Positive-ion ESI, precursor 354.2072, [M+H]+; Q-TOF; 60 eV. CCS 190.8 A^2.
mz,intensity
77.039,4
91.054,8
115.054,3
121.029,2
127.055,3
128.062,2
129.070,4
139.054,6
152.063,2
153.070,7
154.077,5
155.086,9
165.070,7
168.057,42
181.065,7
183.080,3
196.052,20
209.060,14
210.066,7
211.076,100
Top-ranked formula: C22H27NO3
Structure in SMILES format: CCCC1(CO)CCN(C(=O)c2ccccc2Oc2cccc(C)c2)C1
